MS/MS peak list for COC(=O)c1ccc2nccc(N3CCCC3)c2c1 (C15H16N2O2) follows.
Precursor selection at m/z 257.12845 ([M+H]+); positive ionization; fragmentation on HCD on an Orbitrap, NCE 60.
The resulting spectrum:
129.05731|15
155.06031|25
156.06812|80
169.07608|18
188.07071|58
200.05804|26
215.08168|100
257.12857|34
